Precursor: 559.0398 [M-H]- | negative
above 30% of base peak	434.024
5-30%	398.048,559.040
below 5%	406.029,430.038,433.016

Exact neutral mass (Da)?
560.0493
Molecular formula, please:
C25H16Cl2F6N2O2
SMILES:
Cn1nc(C(F)(F)F)cc1-c1ccc(OCc2ccc(Cl)cc2)c(-c2ccc(Cl)c(C(F)(F)F)c2)c1O
Which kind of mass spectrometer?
Orbitrap ID-X
Collision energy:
NCE 30%
